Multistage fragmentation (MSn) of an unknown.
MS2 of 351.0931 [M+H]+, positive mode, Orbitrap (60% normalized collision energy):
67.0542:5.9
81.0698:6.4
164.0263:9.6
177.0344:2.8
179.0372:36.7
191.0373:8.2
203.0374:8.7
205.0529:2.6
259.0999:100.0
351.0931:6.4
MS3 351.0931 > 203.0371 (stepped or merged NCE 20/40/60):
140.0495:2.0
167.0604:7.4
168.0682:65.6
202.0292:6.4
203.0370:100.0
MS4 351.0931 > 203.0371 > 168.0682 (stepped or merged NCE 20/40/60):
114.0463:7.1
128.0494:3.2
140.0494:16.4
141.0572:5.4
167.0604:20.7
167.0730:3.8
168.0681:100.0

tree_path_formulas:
C17H20ClN2O2S+ -(C6H12O2S)-> C11H8ClN2+ -(Cl)-> C11H8N2+
Question: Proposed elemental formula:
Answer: C17H19ClN2O2S
Question: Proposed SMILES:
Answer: n1ccc(N2CCCC3(CCS(=O)(=O)C3)C2)c2ccc(Cl)cc12
Question: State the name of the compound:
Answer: 7-(7-chloroquinolin-4-yl)-2lambda6-thia-7-azaspiro[4.5]decane-2,2-dione
